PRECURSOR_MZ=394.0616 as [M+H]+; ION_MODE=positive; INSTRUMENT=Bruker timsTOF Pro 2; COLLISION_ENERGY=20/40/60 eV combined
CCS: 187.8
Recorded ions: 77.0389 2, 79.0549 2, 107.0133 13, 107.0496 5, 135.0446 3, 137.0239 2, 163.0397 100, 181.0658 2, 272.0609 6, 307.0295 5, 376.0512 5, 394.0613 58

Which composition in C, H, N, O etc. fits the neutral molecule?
C19H17Cl2NO4
Which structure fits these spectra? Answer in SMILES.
C1COc2c(cccc2C(=O)N2CCOC(c3ccc(Cl)c(Cl)c3)C2)O1
